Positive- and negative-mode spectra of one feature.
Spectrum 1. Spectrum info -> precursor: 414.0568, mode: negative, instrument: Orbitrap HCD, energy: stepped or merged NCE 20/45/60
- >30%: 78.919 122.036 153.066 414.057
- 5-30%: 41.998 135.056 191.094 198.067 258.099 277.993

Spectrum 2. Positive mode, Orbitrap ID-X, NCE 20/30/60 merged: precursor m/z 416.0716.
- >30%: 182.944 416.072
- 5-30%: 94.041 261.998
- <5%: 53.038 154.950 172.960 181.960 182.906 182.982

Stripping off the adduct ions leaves 415.0641 from 414.0568 as [M-H]-; 415.0643 from 416.0716 as [M+H]+.
1. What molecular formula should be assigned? C18H18BrN5O2
2. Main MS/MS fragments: from the [M+H]+ precursor, 261.998 C11H9BrN3+; 182.944 C7H4BrO+
3. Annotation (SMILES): C(C)Cc1cc(=O)nc(-n2nc(C)cc2NC(=O)c2ccccc2Br)[nH]1
